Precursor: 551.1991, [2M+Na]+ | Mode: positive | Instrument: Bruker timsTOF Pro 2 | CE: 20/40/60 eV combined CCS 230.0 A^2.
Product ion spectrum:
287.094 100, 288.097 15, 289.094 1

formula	C12H16N4OS
fragments	287.094 C12H16N4NaOS+
